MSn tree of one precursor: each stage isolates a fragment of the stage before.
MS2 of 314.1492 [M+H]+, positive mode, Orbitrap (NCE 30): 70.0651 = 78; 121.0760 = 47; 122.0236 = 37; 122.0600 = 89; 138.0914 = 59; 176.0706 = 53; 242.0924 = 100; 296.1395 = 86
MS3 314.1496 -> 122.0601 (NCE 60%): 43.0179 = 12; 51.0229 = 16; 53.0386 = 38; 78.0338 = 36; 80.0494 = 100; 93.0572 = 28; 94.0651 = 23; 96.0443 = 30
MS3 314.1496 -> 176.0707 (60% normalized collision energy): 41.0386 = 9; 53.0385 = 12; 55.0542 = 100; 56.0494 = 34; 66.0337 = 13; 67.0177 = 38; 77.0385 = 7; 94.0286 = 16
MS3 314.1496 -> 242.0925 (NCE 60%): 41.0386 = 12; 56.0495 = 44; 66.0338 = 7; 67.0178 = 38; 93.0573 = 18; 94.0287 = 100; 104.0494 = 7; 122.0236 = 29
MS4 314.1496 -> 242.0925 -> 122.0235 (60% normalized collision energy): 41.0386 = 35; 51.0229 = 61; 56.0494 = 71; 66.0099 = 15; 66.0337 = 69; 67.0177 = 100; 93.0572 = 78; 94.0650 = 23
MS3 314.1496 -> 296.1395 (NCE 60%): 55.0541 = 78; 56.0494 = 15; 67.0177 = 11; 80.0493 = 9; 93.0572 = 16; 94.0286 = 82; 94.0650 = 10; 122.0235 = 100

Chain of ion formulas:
C17H20N3O3+ -(C10H12N2O2)-> C7H8NO+
C17H20N3O3+ -(C7H10N2O)-> C10H10NO2+
C17H20N3O3+ -(C4H8O)-> C13H12N3O2+ -(C7H8N2)-> C6H4NO2+
C17H20N3O3+ -(H2O)-> C17H18N3O2+
Empirical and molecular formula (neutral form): C17H19N3O3
Inferred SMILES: O=C(NCC(O)c1ccccn1)c1ccnc(OCC2CC2)c1
